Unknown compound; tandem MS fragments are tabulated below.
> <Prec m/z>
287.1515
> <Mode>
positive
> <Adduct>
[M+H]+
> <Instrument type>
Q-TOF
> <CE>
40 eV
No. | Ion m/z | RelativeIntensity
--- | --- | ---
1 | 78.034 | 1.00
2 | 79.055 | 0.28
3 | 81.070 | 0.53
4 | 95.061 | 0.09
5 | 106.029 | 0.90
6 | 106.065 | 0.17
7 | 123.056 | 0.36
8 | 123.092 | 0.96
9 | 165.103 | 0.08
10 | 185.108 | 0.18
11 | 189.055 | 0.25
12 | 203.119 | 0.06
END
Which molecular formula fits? C15H18N4O2. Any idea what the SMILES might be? C1CCCCC1(NC(=O)c1ccccn1)c1noc(C)n1.
